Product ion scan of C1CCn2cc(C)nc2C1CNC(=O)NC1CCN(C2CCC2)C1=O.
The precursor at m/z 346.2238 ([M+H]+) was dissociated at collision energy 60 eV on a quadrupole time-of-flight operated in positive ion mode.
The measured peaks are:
strong (>30%): 136.100 135.092 192.114
medium (5-30%): 149.108 95.061 121.077
Collision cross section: 186.4
